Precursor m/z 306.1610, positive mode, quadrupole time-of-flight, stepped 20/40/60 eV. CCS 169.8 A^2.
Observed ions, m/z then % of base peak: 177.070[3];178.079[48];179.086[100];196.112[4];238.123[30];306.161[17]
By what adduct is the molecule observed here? [M+H]+. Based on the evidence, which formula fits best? C19H19N3O. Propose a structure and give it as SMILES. CC(=O)NCc1ccccc1-c1ccc(Cn2ccnc2)cc1.
